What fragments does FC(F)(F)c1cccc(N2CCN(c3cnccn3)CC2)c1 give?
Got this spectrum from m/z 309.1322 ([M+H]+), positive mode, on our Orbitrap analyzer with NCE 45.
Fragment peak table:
m_z=81.044, ab=26.1 | m_z=82.052, ab=30.6 | m_z=95.060, ab=26.7 | m_z=122.071, ab=100.0 | m_z=188.068, ab=27.8 | m_z=200.068, ab=20.1 | m_z=212.068, ab=25.1 | m_z=309.132, ab=15.2
